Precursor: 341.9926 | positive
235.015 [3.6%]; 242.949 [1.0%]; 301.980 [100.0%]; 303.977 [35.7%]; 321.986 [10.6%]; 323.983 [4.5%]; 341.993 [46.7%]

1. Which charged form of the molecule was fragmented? [M+H]+
2. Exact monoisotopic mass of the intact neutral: 340.9849
3. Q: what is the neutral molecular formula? C10H7ClF3N3O3S
4. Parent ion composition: C10H8ClF3N3O3S+
5. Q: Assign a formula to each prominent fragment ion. 321.986 C10H7ClF2N3O3S+, 301.980 C10H6ClFN3O3S+
6. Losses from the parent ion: FH (hydrogen fluoride) to 321.986
7. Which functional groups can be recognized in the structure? sulfonamide; benzene ring; trifluoromethyl; aryl chloride
8. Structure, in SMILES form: Cc1nc(NS(=O)(=O)c2ccc(Cl)cc2C(F)(F)F)no1
9. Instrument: Bruker timsTOF Pro 2
10. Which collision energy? 20 eV
11. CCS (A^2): 162.2
